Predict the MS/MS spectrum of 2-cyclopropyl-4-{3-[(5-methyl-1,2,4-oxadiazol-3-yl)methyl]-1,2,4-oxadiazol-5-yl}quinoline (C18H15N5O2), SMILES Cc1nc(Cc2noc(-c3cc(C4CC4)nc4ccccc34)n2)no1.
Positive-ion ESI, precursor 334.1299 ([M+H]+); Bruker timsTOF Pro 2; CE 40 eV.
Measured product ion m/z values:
Abundant [30-100%]	169.089 [C12H11N+]
Less abundant [5-30%]	167.073 [C12H9N+], 168.081 [C12H10N+], 195.093, 223.088, 238.099 [C14H12N3O+]
Low abundance [0-5%]	211.087
CCS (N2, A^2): 185.4
